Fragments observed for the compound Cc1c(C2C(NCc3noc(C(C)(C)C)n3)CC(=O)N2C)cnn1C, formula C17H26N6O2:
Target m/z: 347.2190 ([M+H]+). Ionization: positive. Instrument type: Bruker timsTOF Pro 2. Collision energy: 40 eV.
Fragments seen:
97.0765|9 [C5H9N2+]  109.0768|76 [C6H9N2+]  121.0768|9 [C7H9N2+]  125.0714|16 [C6H9N2O+]
133.0766|40 [C8H9N2+]  135.0924|24 [C8H11N2+]  147.0930|19 [C9H11N2+]  148.0878|21 [C8H10N3+]
149.0943|16  150.1035|13 [C8H12N3+]  161.0720|11 [C9H9N2O+]  162.0785|16
162.1031|89 [C9H12N3+]  163.0871|10 [C9H11N2O+]  164.1191|20 [C9H14N3+]  177.0899|14
178.0976|18 [C9H12N3O+]  190.0985|100 [C10H12N3O+]  208.1317|9  231.1109|11
Collision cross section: 188.8
